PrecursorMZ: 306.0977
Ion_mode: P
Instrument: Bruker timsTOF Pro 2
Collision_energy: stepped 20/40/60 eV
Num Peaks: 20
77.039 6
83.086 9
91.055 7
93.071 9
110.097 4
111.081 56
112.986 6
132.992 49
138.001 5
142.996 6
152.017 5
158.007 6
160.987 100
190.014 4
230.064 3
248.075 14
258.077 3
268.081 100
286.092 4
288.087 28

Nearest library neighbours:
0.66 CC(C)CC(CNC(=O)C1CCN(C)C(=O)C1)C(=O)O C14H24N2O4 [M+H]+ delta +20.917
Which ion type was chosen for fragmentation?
[M+H]+
What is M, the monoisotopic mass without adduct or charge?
305.0897
What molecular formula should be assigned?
C13H17F2NO3S
Assigned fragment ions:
288.087 C13H16F2NO2S+, 160.987 C6H3F2OS+, 112.986 C5H2FS+, 111.081 C7H11O+, 83.086 C6H11+
SMILES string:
O=C(NCCC1(O)CCCOC1)c1ccsc1C(F)F
